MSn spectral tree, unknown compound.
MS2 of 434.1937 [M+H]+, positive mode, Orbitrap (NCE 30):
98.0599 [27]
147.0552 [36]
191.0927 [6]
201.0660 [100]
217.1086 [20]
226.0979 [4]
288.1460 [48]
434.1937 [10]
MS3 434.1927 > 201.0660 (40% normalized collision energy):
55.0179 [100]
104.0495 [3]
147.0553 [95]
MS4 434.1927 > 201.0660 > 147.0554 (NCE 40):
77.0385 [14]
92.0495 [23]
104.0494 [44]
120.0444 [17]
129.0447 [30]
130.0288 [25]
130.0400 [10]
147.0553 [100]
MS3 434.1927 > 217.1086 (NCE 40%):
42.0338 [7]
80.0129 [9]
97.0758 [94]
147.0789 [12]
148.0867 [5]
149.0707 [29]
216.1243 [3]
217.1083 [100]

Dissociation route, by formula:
C22H24N7O3+ -(C11H15N5O)-> C11H9N2O2+ -(C3H2O)-> C8H7N2O+
C22H24N7O3+ -(C11H11N3O2)-> C11H13N4O+
Question: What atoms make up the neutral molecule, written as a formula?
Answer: C22H23N7O3
Question: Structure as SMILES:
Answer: Cc1cc(C)n(-c2ccc(=O)n(CCNC(=O)CCn3cnc4ccccc4c3=O)n2)n1
